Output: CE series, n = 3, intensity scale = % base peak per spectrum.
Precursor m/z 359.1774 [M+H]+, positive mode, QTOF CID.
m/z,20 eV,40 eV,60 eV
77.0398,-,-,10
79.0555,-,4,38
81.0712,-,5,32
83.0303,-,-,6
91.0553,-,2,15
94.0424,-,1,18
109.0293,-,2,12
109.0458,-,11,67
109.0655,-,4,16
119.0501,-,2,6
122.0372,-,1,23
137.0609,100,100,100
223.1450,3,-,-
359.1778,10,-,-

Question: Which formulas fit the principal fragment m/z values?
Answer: 109.0458 C7H6F+, 81.0712 C6H9+
Question: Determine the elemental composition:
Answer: C20H23FN2O3
Question: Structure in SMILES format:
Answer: CC(C)c1occc1C(=O)N1CCN(C(=O)Cc2ccccc2F)CC1
Question: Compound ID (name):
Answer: 2-(2-fluorophenyl)-1-{4-[2-(propan-2-yl)furan-3-carbonyl]piperazin-1-yl}ethan-1-one
